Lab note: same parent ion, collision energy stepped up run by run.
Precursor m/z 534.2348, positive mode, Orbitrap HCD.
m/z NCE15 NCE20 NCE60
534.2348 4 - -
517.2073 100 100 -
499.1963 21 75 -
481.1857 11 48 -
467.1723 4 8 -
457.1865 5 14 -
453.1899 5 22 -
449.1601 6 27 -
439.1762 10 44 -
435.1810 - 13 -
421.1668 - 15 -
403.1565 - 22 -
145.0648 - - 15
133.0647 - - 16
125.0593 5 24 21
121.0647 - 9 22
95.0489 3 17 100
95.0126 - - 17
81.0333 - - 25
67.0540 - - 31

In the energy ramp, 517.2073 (C27H33O10+) starts as the base peak and 95.0489 (C6H7O+) ends as it.
1. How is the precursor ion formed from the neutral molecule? [M+NH4]+
2. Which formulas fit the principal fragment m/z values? 517.2073 C27H33O10+, 499.1963 C27H31O9+, 481.1857 C27H29O8+, 457.1865 C25H29O8+, 453.1899 C26H29O7+, 449.1601 C26H25O7+, 439.1762 C25H27O7+, 435.1810 C26H27O6+
3. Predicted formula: C27H32O10
4. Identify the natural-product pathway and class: Terpenoids > Triterpenoids
5. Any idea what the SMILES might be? OC12CC3(C)C(O)C(=O)C1C14OC15CC(=O)OC(c1ccoc1)C5(C)CCC4C2(C)C3C(O)C(=O)OC
